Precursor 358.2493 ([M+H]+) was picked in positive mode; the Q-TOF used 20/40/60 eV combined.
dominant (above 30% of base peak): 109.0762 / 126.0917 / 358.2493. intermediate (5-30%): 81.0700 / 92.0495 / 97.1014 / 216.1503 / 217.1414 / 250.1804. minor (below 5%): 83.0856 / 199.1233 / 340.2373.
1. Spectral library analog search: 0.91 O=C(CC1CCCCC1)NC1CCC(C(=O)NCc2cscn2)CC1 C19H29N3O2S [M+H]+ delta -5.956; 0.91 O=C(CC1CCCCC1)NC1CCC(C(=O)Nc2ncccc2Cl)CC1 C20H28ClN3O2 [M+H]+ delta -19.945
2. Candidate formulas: C12H33FN7O2P (+0.8 ppm), C21H31N3O2 (+1.1 ppm), C19H36NO3P (-3.5 ppm), C20H36ClNO2 (-4.0 ppm), C13H32FN5O5 (+9.2 ppm); 22 CHNOPSFCl formulas within 10 ppm
3. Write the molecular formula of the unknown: C21H31N3O2
4. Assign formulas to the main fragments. 250.1804 C15H24NO2+; 216.1503 C13H18N3+; 126.0917 C7H12NO+; 109.0762 C6H9N2+; 92.0495 C6H6N+
5. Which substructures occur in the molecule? amide; pyridine
6. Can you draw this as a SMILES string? O=C(CC1CCCCC1)NC1CCC(C(=O)NCc2ccccn2)CC1
